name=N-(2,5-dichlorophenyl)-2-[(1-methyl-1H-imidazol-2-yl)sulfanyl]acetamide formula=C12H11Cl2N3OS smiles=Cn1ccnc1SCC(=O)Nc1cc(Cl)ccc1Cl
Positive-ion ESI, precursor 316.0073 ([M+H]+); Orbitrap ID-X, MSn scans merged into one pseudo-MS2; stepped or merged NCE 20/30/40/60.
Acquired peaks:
{42.034, 7} "C2H4N+"
{44.979, 5} "CHS+"
{69.045, 3} "C3H5N2+"
{71.990, 34} "C2H2NS+"
{81.045, 2} "C4H5N2+"
{82.052, 12} "C4H6N2+"
{83.060, 13} "C4H7N2+"
{95.060, 14}
{113.017, 21} "C4H5N2S+"
{114.024, 5} "C4H6N2S+"
{115.032, 3} "C4H7N2S+"
{127.032, 61} "C5H7N2S+"
{155.027, 100} "C6H7N2OS+"
{173.987, 2} "C7H6Cl2N+"
{297.997, 2} "C12H10Cl2N3S+"
{316.007, 36} "C12H12Cl2N3OS+"
